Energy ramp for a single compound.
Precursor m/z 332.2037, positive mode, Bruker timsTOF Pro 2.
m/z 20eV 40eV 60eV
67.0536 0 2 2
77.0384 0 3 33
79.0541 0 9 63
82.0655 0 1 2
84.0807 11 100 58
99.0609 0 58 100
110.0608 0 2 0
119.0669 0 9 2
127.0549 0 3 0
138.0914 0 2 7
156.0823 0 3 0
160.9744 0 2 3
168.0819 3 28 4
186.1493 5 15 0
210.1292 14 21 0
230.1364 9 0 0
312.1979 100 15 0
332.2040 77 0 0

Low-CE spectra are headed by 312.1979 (C17H27FNO3+); high-CE spectra are headed by 99.0609 (C6H8F+).
adduct	[M+H]+
fragments	312.1979 C17H27FNO3+, 210.1292 C12H17FNO+, 186.1493 C10H20NO2+, 168.0819 C9H11FNO+, 99.0609 C6H8F+, 84.0807 C5H10N+, 79.0541 C6H7+, 77.0384 C6H5+
formula	C17H27F2NO3
smiles	O=C(C1CCC(F)(F)CC1)N1CCC(OCC2CCOC2)CC1
